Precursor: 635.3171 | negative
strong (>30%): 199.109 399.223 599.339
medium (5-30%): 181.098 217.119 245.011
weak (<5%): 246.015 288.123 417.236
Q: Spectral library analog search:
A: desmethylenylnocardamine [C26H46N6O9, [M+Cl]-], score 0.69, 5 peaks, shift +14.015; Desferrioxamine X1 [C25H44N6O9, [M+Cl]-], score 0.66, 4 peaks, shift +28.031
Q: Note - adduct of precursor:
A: [M+Cl]-
Q: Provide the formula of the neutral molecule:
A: C27H48N6O9
Q: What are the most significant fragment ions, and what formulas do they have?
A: 599.339 C27H47N6O9-
Q: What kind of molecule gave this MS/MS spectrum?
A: Phenylpropanoids and polyketides / Macrolactams
Q: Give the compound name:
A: Nocardamine
Q: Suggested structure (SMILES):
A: O=C1CCC(=O)N(O)CCCCCNC(=O)CCC(=O)N(O)CCCCCNC(=O)CCC(=O)N(O)CCCCCN1
Q: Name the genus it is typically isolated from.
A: Streptomyces
Q: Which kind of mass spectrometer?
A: Orbitrap ID-X
Q: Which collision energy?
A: NCE 20%
